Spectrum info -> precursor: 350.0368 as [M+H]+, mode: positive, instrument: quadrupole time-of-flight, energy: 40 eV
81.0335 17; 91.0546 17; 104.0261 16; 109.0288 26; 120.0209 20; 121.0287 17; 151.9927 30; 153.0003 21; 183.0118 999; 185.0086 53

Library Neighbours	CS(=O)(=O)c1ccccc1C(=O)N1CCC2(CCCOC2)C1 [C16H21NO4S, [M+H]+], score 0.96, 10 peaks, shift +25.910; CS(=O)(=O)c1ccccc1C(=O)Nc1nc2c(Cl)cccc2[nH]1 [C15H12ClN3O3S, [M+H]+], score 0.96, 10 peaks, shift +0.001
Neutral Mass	349.0288
Candidate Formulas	C15H12ClN3O3S (+2.1 ppm), C11H16N3O4PS2 (-7.1 ppm), C9H17Cl2N3O5S (+8.4 ppm); 119 CHNOPSFCl formulas within 10 ppm
Formula	C15H12ClN3O3S
Fragments	183.0118 C8H7O3S+
Rdbe	11
Smiles	CS(=O)(=O)c1ccccc1C(=O)Nc1nc2ccc(Cl)cc2[nH]1
